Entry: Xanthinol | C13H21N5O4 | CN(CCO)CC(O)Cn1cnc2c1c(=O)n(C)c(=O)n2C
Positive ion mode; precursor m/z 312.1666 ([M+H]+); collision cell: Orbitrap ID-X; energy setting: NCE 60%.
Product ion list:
44.049,8
58.065,12
70.065,16
84.044,100
86.096,16
88.075,21
107.060,14
114.091,21
132.102,8
134.071,22
152.082,13
162.066,15
